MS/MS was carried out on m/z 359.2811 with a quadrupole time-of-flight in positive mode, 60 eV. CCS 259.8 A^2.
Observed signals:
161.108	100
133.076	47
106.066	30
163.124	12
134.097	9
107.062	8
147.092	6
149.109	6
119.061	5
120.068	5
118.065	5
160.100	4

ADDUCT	[M+H]+
FORMULA	C21H34N4O
RDBE	7
SMILES	C1(C(C)C)N(C)CC12CC(O)C(NCc1ccc(N3CCCC3)nc1)C2
